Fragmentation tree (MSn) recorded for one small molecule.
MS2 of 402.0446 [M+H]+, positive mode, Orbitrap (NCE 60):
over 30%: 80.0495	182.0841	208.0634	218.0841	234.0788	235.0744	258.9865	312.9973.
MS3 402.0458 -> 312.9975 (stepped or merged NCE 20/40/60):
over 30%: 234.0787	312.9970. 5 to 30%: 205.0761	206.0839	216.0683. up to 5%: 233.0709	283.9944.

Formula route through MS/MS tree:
C18H17BrN3O3+ -(C3H7NO2)-> C15H10BrN2O+
Q: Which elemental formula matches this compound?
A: C18H16BrN3O3
Q: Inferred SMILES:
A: COC(=O)CCC1N=C(c2ccccn2)c2cc(Br)ccc2NC1=O
